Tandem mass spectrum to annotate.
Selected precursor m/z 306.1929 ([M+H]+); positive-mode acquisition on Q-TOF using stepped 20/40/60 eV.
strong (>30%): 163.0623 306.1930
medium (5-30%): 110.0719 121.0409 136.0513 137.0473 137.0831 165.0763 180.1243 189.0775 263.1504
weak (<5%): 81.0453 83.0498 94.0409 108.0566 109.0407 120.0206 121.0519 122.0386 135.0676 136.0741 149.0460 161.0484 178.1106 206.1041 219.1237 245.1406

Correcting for [M+H]+, the parent compound comes out at 306.1929 - 1.0073 = 305.1856 Da.
10 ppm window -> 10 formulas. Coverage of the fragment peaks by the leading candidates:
C15H23N5O2 +1.5 ppm, 99%
C13H28N3O3P -3.9 ppm, 91%
C10H24ClN9 +4.3 ppm, 81%
C14H28ClN3O2 -4.5 ppm, 85%
C13H22F3N5 +9.5 ppm, 88%
Peak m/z 165.0763 is consistent with C7H9N4O+, a subformula of C15H23N5O2 but not of C13H28N3O3P.
Preferred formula C15H23N5O2 -- +1.5 ppm, RDBE 7, strongest fragment support.
Explaining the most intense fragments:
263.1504 C13H19N4O2+, loss of C2H5N
163.0623 C7H7N4O+, loss of C8H17NO
137.0831 C6H9N4+, loss of C9H15NO2
137.0473 C5H5N4O+, loss of C10H19NO
136.0513 C6H6N3O+, loss of C9H18N2O
So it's CC1CC(C(=O)Nc2cnc(N3CCNCC3)nc2)C(C)O1, which fits C15H23N5O2.
